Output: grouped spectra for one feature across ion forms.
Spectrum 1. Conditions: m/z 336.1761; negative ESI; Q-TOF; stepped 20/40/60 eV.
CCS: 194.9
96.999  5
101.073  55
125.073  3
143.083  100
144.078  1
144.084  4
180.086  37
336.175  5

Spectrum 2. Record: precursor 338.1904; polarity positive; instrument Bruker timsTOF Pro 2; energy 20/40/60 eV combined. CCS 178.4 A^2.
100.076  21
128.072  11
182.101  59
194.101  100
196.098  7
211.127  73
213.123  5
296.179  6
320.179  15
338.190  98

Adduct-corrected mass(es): 337.1834 from 336.1761 as [M-H]-, 337.1831 from 338.1904 as [M+H]+.
Question: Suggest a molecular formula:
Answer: C17H27N3O2S
Question: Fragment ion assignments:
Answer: from the [M-H]- precursor, 180.086 C10H14NS-; 143.083 C6H11N2O2-; 101.073 C4H9N2O-; 96.999 C4H3NS-
Question: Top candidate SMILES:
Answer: CC(=O)NC(C)(C)C(=O)NCCc1nc(C2CCCCC2)cs1
